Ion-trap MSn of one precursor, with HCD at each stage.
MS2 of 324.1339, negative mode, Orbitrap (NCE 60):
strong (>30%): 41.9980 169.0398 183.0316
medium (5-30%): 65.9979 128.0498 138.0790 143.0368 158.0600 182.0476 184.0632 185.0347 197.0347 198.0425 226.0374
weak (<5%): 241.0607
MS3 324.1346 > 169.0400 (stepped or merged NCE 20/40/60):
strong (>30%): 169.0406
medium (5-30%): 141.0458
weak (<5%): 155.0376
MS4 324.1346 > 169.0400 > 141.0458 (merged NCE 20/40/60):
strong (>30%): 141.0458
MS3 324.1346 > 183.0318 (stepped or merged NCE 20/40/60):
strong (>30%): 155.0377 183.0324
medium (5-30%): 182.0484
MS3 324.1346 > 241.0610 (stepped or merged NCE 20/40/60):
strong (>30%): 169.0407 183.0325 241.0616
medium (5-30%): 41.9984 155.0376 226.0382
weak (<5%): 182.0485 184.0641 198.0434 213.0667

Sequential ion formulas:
C18H18N3O3- -(C8H13NO2)-> C10H5N2O- -(CO)-> C9H5N2-
C18H18N3O3- -(C7H13N2O)-> C11H5NO2-
adduct	[M-H]-
formula	C18H19N3O3
smiles	COc1ccc2nccc(C(=O)Nc3cc(C(C)(C)C)no3)c2c1
name	N-(3-tert-butyl-1,2-oxazol-5-yl)-6-methoxyquinoline-4-carboxamide
